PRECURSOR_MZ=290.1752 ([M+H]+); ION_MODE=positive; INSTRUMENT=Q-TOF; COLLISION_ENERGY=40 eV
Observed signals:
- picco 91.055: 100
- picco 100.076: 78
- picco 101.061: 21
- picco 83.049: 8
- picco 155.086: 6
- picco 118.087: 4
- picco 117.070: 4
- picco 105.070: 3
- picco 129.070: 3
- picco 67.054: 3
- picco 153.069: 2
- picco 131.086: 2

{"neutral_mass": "289.1678", "formula": "C17H23NO3", "fragments": "155.086 C12H11+, 118.087 C5H12NO2+, 117.070 C9H9+, 105.070 C8H9+, 101.061 C5H9O2+, 100.076 C5H10NO+, 91.055 C7H7+, 83.049 C5H7O+", "diagnostic_ions": "91.055 = benzyl/tropylium", "smiles": "CC(CCC(=O)O)NC(=O)CC1CC(c2ccccc2)C1"}
